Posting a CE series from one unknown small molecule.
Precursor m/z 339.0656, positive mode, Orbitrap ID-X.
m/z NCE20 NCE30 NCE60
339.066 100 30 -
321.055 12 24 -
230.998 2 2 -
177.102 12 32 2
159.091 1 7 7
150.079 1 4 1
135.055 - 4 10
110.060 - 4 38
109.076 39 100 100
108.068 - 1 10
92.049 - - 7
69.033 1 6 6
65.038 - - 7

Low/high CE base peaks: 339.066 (C16H17Cl2N2O2+) / 109.076 (C6H9N2+).
1. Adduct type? [M+H]+
2. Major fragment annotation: 321.055 C16H15Cl2N2O+, 177.102 C10H13N2O+, 135.055 C7H7N2O+, 109.076 C6H9N2+
3. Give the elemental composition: C16H16Cl2N2O2
4. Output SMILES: Cc1ccc(NC(=O)CCCOc2ccc(Cl)cc2Cl)nc1
